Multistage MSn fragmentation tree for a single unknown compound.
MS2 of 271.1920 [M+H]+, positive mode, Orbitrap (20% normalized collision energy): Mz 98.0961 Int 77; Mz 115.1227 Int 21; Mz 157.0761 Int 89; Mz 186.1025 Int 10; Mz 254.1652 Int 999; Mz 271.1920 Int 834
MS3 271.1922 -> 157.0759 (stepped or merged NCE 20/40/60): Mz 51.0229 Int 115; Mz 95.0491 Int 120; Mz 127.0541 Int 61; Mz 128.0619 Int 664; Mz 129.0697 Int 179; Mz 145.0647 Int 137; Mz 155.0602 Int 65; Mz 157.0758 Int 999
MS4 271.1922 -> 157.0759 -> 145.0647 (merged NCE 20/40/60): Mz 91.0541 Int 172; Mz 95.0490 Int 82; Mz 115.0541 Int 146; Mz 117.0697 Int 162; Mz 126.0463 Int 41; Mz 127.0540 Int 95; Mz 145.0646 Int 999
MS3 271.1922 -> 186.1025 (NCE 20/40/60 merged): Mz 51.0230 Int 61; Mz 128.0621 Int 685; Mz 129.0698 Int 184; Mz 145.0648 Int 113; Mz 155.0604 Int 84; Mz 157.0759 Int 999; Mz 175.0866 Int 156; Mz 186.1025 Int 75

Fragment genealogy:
C16H23N4+ -(C6H14N2)-> C10H9N2+
C16H23N4+ -(C5H11N)-> C11H12N3+
Which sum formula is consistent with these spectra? C16H22N4. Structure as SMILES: CC1CC(N)CCN1Cc1cc(-c2ccccc2)n[nH]1.
